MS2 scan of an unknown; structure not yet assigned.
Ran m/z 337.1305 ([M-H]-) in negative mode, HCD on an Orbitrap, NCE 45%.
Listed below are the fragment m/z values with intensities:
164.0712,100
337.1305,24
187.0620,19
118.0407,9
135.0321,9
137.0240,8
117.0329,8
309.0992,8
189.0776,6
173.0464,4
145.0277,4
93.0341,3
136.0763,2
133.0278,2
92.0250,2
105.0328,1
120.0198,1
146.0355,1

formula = C18H18N4O3
smiles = CCN(Cc1ccc2c(c1)OCCO2)C(=O)c1cnc2nc[nH]c2c1
